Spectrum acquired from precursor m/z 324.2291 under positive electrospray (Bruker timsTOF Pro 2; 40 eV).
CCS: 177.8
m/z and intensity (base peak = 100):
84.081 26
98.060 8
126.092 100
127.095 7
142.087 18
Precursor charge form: [M+H]+. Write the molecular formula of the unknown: C17H29N3O3. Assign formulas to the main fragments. 142.087 C7H12NO2+, 126.092 C7H12NO+, 98.060 C5H8NO+, 84.081 C5H10N+. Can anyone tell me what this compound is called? N-cyclopropyl-N-({1-[2-hydroxy-3-(2-oxopyrrolidin-1-yl)propyl]pyrrolidin-2-yl}methyl)acetamide. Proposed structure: CC(=O)N(CC1CCCN1CC(O)CN1CCCC1=O)C1CC1.
